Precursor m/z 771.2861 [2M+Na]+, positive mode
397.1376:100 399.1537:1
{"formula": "C19H22N2O6", "fragments": "397.1376 C19H22N2NaO6+", "instrument": "Bruker timsTOF Pro 2", "collision_energy": "60 eV", "ccs": "261.5"}
